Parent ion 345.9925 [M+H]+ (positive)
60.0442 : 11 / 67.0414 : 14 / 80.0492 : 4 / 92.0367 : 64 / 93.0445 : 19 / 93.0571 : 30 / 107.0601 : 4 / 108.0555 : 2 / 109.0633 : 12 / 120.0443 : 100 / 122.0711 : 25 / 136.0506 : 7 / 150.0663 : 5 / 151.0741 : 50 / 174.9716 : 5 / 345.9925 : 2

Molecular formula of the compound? C13H10Cl3N3O2
Compound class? Phenol ethers
Putative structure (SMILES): O=C(COc1c(Cl)cc(Cl)cc1Cl)NN=Cc1ccc[nH]1
Instrument: Orbitrap ID-X
CE: 30% (normalized)
